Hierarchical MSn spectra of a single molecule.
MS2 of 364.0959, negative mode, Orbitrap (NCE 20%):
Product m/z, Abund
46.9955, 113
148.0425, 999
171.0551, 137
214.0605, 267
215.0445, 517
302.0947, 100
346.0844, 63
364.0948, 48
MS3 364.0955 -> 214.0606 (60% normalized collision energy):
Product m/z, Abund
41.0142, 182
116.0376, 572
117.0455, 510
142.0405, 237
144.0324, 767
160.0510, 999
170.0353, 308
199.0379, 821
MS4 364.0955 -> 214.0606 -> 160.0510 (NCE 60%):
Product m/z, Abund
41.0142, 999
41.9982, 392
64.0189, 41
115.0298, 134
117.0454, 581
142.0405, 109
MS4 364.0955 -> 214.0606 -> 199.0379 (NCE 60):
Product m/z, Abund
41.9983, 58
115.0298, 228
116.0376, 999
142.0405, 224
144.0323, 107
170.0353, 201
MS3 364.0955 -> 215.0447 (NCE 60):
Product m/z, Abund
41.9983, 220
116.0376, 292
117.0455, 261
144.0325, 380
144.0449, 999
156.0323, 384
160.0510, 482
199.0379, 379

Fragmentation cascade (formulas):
C16H18N3O5S- -(C5H10O3S)-> C11H8N3O2- -(C3H2O)-> C8H6N3O-
C16H18N3O5S- -(C5H10O3S)-> C11H8N3O2- -(CH3)-> C10H5N3O2-
C16H18N3O5S- -(C5H11NO2S)-> C11H7N2O3-
So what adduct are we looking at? [M-H]-. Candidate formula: C16H19N3O5S. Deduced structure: CSCCC(NC(=O)C(C)n1c(=O)[nH]c2ccccc2c1=O)C(=O)O. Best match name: EiM07-17664.
